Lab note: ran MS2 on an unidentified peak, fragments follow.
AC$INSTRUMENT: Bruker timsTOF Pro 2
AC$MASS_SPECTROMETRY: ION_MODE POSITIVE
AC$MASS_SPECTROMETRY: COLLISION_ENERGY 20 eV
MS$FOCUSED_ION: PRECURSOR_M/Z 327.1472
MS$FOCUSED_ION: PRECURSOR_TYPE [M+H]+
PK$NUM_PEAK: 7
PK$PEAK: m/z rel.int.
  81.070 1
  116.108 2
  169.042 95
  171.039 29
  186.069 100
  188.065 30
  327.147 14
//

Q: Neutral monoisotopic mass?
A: 326.1397
Q: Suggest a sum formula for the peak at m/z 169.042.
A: C9H10ClO+
Q: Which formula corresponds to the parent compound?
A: C16H23ClN2O3
Q: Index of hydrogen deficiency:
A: 6
Q: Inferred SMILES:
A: COc1ccc(Cl)cc1CCNC(=O)NC1CCC(O)CC1
